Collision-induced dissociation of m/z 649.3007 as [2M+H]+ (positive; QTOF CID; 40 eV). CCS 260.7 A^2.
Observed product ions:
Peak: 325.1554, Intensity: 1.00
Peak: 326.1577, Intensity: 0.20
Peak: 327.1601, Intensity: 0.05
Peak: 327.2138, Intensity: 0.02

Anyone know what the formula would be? C19H20N2O3.
